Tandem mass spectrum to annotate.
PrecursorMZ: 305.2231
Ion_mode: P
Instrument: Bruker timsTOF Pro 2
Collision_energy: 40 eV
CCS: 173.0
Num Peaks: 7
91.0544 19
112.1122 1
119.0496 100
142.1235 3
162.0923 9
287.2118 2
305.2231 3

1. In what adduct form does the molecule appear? [M+H]+
2. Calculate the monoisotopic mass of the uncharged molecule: 304.2151
3. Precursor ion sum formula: C18H29N2O2+
4. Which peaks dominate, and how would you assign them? 162.0923 C10H12NO+, 119.0496 C8H7O+, 91.0544 C7H7+
5. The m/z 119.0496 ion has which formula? C8H7O+
6. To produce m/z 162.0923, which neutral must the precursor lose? C8H17NO
7. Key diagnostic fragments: 91.0544 = benzyl/tropylium
8. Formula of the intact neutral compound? C18H28N2O2
9. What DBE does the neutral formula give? 6
10. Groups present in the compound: amide; alcohol; tertiary amine; benzene ring; pyrrolidine
11. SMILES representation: CC(C)C1(CO)CCN(Cc2cccc(C(=O)N(C)C)c2)C1
